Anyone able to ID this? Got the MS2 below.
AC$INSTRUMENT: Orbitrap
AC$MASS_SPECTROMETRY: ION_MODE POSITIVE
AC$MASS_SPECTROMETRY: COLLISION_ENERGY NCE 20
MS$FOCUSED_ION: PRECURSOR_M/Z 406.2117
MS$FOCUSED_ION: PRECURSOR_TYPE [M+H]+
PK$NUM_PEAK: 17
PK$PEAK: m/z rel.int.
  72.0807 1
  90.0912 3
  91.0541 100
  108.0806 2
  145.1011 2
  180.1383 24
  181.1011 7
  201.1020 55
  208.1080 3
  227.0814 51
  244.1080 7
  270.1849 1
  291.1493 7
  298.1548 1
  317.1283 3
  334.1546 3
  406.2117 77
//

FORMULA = C24H27N3O3
SMILES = CC(C)(COCc1ccccc1)NC(=O)Nc1ccc(=O)n(Cc2ccccc2)c1
